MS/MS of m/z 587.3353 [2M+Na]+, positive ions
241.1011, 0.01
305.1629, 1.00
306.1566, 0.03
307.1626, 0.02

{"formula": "C18H22N2O", "fragments": "305.1629 C18H22N2NaO+", "instrument": "Bruker timsTOF Pro 2", "collision_energy": "20 eV", "ccs": "241.3"}
